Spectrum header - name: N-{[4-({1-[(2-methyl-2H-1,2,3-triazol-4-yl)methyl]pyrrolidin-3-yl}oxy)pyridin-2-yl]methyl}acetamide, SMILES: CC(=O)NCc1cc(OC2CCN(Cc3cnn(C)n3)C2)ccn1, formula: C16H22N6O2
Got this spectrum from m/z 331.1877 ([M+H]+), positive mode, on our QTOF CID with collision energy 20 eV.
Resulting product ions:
|m/z|Intensity|
|-----|-----|
|96.0557|16|
|165.1140|100|
|167.0820|7|
|331.1884|14|
Ion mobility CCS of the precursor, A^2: 176.2
